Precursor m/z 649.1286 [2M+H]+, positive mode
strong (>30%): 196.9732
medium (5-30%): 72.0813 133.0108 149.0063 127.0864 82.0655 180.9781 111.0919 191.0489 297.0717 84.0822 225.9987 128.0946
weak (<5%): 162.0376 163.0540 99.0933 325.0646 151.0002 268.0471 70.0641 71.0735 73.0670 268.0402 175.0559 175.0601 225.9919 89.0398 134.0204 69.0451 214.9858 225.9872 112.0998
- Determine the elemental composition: C14H16N2O3S2
- Which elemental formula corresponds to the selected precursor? C28H33N4O6S4+
- Major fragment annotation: 196.9732 C8H5O2S2+, 133.0108 C8H5S+, 127.0864 C6H11N2O+, 82.0655 C5H8N+, 72.0813 C4H10N+
- In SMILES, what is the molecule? CC1(C)CNC(=O)CN1S(=O)(=O)c1csc2ccccc12
- MS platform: Bruker timsTOF Pro 2
- Which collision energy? 60 eV
- CCS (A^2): 241.4
